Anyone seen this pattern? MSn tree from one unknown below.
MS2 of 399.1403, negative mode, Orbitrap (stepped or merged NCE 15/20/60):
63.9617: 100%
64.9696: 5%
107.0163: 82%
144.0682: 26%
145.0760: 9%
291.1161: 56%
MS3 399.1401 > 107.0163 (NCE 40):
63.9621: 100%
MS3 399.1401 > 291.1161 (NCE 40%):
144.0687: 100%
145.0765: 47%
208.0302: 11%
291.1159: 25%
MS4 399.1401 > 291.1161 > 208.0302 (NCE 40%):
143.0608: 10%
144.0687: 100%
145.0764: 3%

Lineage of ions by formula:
C18H27N2O4S2- -(C15H20N2O2S)-> C3H7O2S-
C18H27N2O4S2- -(C3H8O2S)-> C15H19N2O2S- -(C6H11)-> C9H8N2O2S-
Question: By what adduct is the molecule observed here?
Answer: [M-H]-
Question: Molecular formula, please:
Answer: C18H28N2O4S2
Question: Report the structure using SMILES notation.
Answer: CCCS(=O)(=O)N1CCCc2cc(NS(=O)(=O)C3CCCCC3)ccc21
